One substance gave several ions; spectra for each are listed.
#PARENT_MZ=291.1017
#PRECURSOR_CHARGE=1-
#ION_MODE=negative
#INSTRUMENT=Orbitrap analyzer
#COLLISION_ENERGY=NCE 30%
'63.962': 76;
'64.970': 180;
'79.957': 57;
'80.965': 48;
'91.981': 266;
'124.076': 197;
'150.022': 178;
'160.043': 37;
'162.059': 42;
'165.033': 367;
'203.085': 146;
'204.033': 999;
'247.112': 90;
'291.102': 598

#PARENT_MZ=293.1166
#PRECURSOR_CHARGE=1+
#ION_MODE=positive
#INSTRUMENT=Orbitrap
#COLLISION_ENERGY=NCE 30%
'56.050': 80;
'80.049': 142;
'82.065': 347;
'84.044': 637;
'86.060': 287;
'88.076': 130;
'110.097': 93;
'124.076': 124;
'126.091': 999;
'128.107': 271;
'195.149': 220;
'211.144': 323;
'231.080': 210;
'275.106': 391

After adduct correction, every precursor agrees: 292.1090 from 291.1017 as [M-H]-; 292.1093 from 293.1166 as [M+H]+.
1. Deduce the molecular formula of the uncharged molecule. C11H20N2O5S
2. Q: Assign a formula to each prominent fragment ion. from the [M+H]+ precursor, 275.106 C11H19N2O4S+; 126.091 C7H12NO+; 86.060 C4H8NO+; 84.044 C4H6NO+; 82.065 C5H8N+
3. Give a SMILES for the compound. C1CN(S(=O)(=O)N2CCC(CCC(=O)O)C2)CCO1
